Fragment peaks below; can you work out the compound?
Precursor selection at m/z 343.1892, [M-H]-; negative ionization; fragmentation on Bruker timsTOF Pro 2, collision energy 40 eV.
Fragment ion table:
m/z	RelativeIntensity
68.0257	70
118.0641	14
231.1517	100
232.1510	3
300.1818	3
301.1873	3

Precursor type [M-H]-; M(neutral) = 343.1892 + 1.0073 = 344.1965 Da.
formula_candidates=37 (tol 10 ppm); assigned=C17H24N6O2; error=+1.2 ppm; rdbe=9
MS2 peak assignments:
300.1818 C16H22N5O-, loss of isocyanic acid (CHNO)
68.0257 C2H2N3-, loss of C15H21N3O2
Fragment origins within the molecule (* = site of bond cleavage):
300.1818 *NC(CC(C)C)C(=O)NCc1ccc(Cn2cncn2)cc1
68.0257 *n1cncn1
The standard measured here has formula C17H24N6O2 and structure CC(C)CC(NC(N)=O)C(=O)NCc1ccc(Cn2cncn2)cc1.
